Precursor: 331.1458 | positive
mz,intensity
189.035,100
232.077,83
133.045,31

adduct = [M+H]+
candidate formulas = C18H19FN2O3 (+1.7 ppm), C11H27N2O5PS (+2.1 ppm), C8H17F3N8O3 (+2.9 ppm), C14H28Cl2O4 (+6.2 ppm); 57 CHNOPSFCl formulas within 10 ppm
formula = C18H19FN2O3
rdbe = 10
smiles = c1cc(C(=O)N2CCNC(=O)C2CCC)oc1-c1ccc(F)cc1
instrument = Bruker timsTOF Pro 2
collision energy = 40 eV
ccs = 181.0
